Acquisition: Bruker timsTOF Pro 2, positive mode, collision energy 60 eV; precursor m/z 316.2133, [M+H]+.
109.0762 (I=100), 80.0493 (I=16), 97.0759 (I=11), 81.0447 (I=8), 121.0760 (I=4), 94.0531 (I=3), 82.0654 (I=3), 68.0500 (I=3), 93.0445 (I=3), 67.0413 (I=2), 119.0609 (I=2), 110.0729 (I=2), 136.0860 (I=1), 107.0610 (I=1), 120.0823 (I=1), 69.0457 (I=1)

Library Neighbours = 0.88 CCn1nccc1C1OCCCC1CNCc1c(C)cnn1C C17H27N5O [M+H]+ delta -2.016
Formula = C17H25N5O
Fragments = 121.0760 C7H9N2+, 109.0762 C6H9N2+, 97.0759 C5H9N2+, 81.0447 C4H5N2+, 80.0493 C5H6N+
Rdbe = 8
Smiles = Cc1c(CNC2CCOC2c2cnn(CC3CC3)c2)cnn1C
